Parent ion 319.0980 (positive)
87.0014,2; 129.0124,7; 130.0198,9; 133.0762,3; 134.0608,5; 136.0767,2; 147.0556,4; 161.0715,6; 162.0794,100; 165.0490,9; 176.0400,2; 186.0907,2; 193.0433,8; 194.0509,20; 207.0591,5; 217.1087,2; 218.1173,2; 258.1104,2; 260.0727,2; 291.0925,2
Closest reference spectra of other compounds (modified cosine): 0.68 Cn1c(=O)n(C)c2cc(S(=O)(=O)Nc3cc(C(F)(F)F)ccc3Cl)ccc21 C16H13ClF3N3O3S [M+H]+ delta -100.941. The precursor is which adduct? [M+H]+. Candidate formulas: C21H10N4 (+0.6 ppm), C13H14N6O2S (+2.6 ppm), C9H22N2O6S2 (-3.8 ppm), C7H17Cl2FN8O (+6.5 ppm), C10H20F2N2O3S2 (+7.5 ppm); 74 CHNOPSFCl formulas within 10 ppm. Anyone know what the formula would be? C13H14N6O2S. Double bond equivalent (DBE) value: 10. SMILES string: C(Sc1nnnn1-c1cc(C)ccc1OC)c1nnc(C)o1. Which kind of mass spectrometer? Bruker timsTOF Pro 2. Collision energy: 20 eV. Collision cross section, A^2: 171.4.
